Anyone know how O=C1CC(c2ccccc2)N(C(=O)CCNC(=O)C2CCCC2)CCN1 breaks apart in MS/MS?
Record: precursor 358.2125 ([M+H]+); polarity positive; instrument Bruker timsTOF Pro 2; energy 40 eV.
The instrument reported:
**Tall, above 30% of base peak** 69.070 [C5H9+], 97.065 [C6H9O+], 131.050 [C9H7O+], 168.103 [C9H14NO2+], 174.092 [C11H12NO+]
**Medium, 5-30%** 86.060 [C4H8NO+], 87.055 [C3H7N2O+], 97.076 [C5H9N2+], 98.062 [C5H8NO+], 98.097 [C6H12N+], 103.055 [C8H7+], 114.103 [C5H12N3+], 115.087 [C5H11N2O+], 126.092 [C7H12NO+], 158.093 [C6H12N3O2+], 191.119 [C11H15N2O+]
